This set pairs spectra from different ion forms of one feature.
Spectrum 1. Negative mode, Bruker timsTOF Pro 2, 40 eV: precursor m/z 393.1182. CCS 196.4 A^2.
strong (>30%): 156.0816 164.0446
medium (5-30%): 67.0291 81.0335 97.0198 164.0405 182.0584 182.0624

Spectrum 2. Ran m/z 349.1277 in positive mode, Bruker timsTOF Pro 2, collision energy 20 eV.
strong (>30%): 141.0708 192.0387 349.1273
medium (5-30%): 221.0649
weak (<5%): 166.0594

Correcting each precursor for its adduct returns 348.1200 from 393.1182 as [M+HCOO]-, 348.1204 from 349.1277 as [M+H]+.
What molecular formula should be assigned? C17H15F3N4O. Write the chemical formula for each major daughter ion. from the [M+HCOO]- precursor, 164.0446 C5H5F3N3-; 156.0816 C11H10N-; 67.0291 C3H3N2-. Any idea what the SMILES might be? O=C(NCc1ccc2ccccc2c1)Nc1cnn(CC(F)(F)F)c1.
